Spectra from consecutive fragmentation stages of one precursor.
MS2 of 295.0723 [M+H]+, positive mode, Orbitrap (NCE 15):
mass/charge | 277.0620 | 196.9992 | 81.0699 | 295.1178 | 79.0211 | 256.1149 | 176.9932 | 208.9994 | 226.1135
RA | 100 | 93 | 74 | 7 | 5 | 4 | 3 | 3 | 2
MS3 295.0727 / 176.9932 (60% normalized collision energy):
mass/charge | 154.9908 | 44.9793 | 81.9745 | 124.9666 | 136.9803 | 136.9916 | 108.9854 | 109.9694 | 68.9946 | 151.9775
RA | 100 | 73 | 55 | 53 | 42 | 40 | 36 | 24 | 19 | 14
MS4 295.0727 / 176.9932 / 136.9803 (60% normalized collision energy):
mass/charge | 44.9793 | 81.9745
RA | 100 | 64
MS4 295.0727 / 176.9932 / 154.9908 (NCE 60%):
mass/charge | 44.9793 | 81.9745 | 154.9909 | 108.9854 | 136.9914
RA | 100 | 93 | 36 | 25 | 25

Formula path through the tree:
C11H14F3N2O2S+, minus C6H11FO gives C5H3F2N2OS+, minus F2H2 gives C5HN2OS+
1. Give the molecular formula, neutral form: C11H13F3N2O2S
2. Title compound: N-[(1-hydroxycyclopentyl)methyl]-5-(trifluoromethyl)-1,3-thiazole-4-carboxamide
3. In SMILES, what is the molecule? O=C(NCC1(O)CCCC1)c1ncsc1C(F)(F)F
